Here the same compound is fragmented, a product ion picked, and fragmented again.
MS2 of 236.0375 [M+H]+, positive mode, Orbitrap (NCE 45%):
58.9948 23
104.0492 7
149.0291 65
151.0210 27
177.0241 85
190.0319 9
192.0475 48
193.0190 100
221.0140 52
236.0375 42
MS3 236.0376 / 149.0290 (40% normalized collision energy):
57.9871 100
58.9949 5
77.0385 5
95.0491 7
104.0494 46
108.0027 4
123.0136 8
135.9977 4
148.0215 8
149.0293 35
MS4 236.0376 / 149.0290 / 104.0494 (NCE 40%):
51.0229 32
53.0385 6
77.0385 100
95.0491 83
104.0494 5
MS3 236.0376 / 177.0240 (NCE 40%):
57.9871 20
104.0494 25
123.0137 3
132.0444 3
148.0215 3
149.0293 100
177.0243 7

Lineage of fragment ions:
C11H10NO3S+, minus C3H3O3 gives C8H7NS+, minus CHS gives C7H6N+
C11H10NO3S+, minus C2H3O2 gives C9H7NOS+
1. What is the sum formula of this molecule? C11H9NO3S
2. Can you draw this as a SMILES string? COc1ccc(-c2ncc(C(=O)O)s2)cc1
